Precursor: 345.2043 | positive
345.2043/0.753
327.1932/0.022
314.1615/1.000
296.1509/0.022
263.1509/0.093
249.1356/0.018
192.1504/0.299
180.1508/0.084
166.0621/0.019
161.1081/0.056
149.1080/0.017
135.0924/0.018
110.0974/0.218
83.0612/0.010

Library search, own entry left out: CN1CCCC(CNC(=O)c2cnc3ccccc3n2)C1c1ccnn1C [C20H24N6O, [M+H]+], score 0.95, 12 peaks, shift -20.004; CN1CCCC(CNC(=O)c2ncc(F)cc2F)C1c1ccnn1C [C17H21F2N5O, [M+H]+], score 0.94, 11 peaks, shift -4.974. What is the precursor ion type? [M+H]+. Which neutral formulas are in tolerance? C17H24N6O2 (+2.8 ppm), C11H26F2N6O4 (-3.9 ppm), C17H32N2OS2 (+4.1 ppm); 38 CHNOPSFCl formulas within 10 ppm. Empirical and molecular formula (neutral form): C17H24N6O2. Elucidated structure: COc1cncc(C(=O)NCC2CCCN(C)C2c2ccnn2C)n1. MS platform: Bruker timsTOF Pro 2. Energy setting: 20 eV. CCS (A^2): 186.5.
